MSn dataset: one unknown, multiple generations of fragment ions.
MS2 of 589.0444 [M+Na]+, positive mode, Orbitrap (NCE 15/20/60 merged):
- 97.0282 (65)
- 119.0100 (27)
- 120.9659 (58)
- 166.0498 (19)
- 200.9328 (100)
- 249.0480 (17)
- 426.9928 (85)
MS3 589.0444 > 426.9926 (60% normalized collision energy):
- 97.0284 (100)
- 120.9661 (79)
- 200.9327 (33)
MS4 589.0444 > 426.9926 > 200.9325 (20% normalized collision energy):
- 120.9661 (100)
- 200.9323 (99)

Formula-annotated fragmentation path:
C15H24N2NaO17P2+ -(C4H11NaO5)-> C11H13N2O12P2+
Write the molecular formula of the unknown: C15H24N2O17P2. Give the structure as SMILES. O=c1ccn(C2OC(COP(=O)(O)OP(=O)(O)OC3OC(CO)C(O)C(O)C3O)C(O)C2O)c(=O)[nH]1. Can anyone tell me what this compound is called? UDP-D-glucose. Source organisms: Streptomyces hygroscopicus, Homo sapiens, Glycine max, among others.
